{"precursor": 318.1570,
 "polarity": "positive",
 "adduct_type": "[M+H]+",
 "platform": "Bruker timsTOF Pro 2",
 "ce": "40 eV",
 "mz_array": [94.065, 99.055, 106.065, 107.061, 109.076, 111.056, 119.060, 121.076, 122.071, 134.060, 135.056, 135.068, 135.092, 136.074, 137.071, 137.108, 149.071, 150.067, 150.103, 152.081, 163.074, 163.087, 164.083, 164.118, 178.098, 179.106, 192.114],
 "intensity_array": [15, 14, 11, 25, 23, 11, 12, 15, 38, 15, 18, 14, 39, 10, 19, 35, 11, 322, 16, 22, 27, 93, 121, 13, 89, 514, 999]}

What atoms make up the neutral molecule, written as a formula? C15H19N5O3
Proper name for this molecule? 2-{2-ethyl-3-oxo-2H,3H,5H,6H,7H,8H-pyrido[4,3-c]pyridazin-6-yl}-N-(5-methyl-1,2-oxazol-3-yl)acetamide
Please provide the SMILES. CCn1nc2c(cc1=O)CN(CC(=O)Nc1cc(C)on1)CC2
